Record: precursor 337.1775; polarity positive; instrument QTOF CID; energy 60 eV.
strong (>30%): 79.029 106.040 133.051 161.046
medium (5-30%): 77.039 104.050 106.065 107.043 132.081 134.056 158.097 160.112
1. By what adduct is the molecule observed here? [M+H]+
2. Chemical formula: C18H20N6O
3. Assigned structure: O=C(Cc1nc2ncccn2n1)NCC1CCN(c2ccccc2)C1
